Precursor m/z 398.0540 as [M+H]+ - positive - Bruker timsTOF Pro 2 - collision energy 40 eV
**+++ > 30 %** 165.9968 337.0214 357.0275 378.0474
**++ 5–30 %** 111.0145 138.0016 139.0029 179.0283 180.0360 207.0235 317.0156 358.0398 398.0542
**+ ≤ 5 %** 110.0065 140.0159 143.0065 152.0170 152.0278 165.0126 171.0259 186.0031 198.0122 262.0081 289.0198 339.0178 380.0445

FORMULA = C17H14ClF2N3O2S
SMILES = Cc1c(C(=O)NCC(F)(F)c2ccc(Cl)cc2)sc2ncn(C)c(=O)c12
